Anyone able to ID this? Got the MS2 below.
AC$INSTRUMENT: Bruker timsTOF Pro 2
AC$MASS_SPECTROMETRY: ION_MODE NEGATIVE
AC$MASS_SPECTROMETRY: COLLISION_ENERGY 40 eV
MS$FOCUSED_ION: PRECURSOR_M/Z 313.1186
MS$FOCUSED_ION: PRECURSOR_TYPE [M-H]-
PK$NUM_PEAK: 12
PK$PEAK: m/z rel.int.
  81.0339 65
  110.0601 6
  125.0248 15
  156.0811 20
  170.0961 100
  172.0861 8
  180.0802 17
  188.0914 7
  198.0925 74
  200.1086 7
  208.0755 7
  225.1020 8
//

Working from [M-H]-: M = 313.1186 + 1.0073 = 314.1259 Da.
formula_candidates=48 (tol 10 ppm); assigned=C17H18N2O4; error=-2.5 ppm; rdbe=10
Annotated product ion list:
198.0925 C13H12NO-, loss of C4H5NO3
180.0802 C13H10N-, loss of C4H7NO4
170.0961 C12H12N-, loss of C5H5NO4
156.0811 C11H10N-, loss of C6H7NO4
81.0339 C5H5O-, loss of C12H12N2O3
Substructure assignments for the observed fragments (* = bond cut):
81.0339 *Cc1occc1*
Compound: Cc1cccc(C2C(=O)NCCN2Cc2occc2C(=O)O)c1; Formula: C17H18N2O4
